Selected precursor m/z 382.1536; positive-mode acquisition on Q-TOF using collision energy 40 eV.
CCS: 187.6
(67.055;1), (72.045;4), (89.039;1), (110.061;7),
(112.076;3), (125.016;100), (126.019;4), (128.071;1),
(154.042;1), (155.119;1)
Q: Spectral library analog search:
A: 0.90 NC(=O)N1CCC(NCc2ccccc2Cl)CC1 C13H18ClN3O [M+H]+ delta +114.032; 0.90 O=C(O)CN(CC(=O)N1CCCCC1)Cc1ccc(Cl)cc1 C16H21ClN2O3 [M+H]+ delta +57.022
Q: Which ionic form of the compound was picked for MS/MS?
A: [M+H]+
Q: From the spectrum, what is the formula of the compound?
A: C18H24ClN3O4
Q: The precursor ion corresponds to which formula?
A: C18H25ClN3O4+
Q: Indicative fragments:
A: 125.016 = chlorobenzyl
Q: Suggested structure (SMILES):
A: CN(C)C(=O)N1CCC(C(=O)N(CC(=O)O)Cc2ccc(Cl)cc2)CC1
